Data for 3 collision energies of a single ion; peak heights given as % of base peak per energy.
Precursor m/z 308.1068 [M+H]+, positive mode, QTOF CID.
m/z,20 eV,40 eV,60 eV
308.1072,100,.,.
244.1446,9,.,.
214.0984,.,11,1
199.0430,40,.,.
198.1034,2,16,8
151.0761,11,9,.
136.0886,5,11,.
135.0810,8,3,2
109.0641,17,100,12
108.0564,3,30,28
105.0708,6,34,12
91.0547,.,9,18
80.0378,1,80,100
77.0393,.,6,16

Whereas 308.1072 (C14H18N3O3S+) is the most intense fragment under gentle conditions, 80.0378 (C4H4N2+) prevails under harsh ones.
What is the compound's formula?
C14H17N3O3S
What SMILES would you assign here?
COc1cc(C)cc(C)c1S(=O)(=O)N(C)c1cnccn1
